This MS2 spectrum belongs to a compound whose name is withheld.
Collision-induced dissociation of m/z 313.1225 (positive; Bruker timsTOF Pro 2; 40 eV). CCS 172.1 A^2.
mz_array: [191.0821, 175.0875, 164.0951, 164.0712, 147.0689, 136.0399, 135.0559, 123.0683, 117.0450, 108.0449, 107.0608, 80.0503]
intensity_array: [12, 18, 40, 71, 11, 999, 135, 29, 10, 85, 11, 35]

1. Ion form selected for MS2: [M+H]+
2. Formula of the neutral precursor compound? C14H20N2O4S
3. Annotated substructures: amide; sulfone; pyridine
4. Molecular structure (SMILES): CCOc1nc(C)ccc1C(=O)NC1(C)CCS(=O)(=O)C1
